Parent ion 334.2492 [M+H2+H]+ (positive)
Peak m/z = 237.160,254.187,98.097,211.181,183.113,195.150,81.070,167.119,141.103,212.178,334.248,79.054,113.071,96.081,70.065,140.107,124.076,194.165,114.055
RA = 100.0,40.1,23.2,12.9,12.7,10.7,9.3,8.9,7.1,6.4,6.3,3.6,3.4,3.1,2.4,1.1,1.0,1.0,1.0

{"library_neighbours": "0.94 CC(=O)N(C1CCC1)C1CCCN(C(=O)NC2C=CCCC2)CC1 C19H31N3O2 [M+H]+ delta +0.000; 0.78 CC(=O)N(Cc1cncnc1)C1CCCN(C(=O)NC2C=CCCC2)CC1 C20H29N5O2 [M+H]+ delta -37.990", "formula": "C19H29N3O2", "fragments": "254.187 C13H24N3O2+; 237.160 C13H21N2O2+; 195.150 C11H19N2O+; 183.113 C9H15N2O2+; 98.097 C6H12N+", "smiles": "CC(C)(CNC(=O)CNC1(c2ccccc2)CC1)N1CCOCC1", "instrument": "Bruker timsTOF Pro 2", "collision_energy": "20/40/60 eV combined", "ccs": "183.7"}
